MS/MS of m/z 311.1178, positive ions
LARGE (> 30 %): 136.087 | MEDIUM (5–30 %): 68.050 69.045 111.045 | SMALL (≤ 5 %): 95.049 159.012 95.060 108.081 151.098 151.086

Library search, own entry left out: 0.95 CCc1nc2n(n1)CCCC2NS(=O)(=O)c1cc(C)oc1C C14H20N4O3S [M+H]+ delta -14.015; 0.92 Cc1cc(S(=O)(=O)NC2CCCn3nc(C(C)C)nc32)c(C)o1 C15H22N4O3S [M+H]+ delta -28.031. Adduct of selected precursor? [M+H]+. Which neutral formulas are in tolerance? C7H17F3N4O6 (+1.6 ppm), C13H18N4O3S (+1.8 ppm), C12H23ClN2O3S (-4.1 ppm), C11H15FN8S (-6.2 ppm); 46 CHNOPSFCl formulas within 10 ppm. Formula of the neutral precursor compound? C13H18N4O3S. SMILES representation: Cc1nc2n(n1)CCCC2NS(=O)(=O)c1cc(C)oc1C. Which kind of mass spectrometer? Bruker timsTOF Pro 2. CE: 40 eV. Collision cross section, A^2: 171.2.
